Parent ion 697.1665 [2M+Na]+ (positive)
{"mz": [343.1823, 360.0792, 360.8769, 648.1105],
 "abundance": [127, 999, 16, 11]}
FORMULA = C15H16FN3O3S
PRECURSOR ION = C30H32F2N6NaO6S2+
INSTRUMENT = Bruker timsTOF Pro 2
COLLISION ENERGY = 20 eV
CCS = 254.3
